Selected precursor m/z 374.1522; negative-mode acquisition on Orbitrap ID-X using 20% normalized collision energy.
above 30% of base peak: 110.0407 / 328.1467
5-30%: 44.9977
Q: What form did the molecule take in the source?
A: [M+HCOO]-
Q: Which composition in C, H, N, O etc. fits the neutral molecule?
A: C18H20FN3O2
Q: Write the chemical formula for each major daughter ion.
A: 328.1467 C18H19FN3O2-, 110.0407 C6H5FN-
Q: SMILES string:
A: COc1ccccc1N1CCC(NC(=O)Nc2cccc(F)c2)C1
